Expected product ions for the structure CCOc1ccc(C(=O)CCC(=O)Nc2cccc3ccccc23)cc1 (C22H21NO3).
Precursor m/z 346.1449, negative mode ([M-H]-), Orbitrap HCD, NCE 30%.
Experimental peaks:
[
142.065 / 1000;
174.031 / 397;
164.071 / 192;
346.143 / 166;
203.071 / 78
]
